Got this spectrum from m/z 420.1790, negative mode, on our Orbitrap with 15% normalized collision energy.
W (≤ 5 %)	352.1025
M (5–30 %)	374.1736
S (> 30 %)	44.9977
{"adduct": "[M+HCOO]-", "formula": "C20H21N7O", "groups": "amide, benzene ring, pyrazole", "smiles": "Cn1cc(-c2nn(C)cc2C(=O)NCc2cccc(Cn3cccn3)c2)cn1"}
